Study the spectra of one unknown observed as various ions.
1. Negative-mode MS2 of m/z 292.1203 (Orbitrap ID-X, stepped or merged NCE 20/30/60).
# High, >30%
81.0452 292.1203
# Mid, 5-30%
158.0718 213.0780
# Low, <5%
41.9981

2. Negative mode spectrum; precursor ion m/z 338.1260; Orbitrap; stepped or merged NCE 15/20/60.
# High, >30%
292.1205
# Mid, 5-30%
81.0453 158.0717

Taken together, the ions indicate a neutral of 293.1276 from 292.1203 as [M-H]-, 293.1278 from 338.1260 as [M+HCOO]-.
Formula	C16H15N5O
Fragments	from the [M+HCOO]- precursor, 292.1205 C16H14N5O-, 158.0717 C9H8N3-, 81.0453 C4H5N2-
Smiles	Cc1nccn1-c1ccc(CNC(=O)c2cccnc2)cn1
